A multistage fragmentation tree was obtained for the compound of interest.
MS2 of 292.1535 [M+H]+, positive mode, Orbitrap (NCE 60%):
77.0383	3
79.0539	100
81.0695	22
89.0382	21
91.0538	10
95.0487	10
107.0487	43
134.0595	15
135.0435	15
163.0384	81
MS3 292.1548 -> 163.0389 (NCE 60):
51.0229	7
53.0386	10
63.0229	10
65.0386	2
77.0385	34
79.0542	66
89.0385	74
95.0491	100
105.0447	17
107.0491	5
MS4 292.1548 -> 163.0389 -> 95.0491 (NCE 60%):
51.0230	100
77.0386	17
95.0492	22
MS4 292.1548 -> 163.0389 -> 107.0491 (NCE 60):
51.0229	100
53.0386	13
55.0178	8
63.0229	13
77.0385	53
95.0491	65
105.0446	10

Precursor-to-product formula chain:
C16H22NO4+ -(C7H15NO)-> C9H7O3+ -(C3O2)-> C6H7O+
C16H22NO4+ -(C7H15NO)-> C9H7O3+ -(C2O2)-> C7H7O+
{"formula": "C16H21NO4", "smiles": "O=C(NC1CCCCC1OC)c1cccc(CC(=O)O)c1"}
